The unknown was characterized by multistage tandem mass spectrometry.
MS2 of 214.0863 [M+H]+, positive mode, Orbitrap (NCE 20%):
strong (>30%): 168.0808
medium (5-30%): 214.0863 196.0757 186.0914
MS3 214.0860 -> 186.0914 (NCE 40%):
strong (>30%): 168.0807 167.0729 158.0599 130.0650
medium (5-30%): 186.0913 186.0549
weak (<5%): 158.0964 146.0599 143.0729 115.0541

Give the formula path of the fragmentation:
C13H12NO2+ -(CO)-> C12H12NO+
Which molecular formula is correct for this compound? C13H11NO2. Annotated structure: O=C(O)c1nc2ccccc2cc1C1CC1.
